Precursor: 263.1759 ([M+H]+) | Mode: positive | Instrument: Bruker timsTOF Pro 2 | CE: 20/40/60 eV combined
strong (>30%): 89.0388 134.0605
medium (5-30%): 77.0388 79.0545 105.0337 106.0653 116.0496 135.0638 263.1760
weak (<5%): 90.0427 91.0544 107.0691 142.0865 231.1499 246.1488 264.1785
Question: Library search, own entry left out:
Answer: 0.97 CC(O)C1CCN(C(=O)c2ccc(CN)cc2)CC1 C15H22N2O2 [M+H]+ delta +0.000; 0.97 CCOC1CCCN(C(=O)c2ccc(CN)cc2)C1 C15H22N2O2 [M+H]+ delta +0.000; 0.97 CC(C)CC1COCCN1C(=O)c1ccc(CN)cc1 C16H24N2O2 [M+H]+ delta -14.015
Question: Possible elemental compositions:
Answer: C15H22N2O2 (+1.9 ppm), C13H27O3P (-4.4 ppm), C10H23ClN6 (+5.2 ppm); 7 CHNOPSFCl formulas within 10 ppm
Question: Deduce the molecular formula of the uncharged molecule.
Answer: C15H22N2O2
Question: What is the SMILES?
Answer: COCC1CCCN(C(=O)c2ccc(CN)cc2)C1
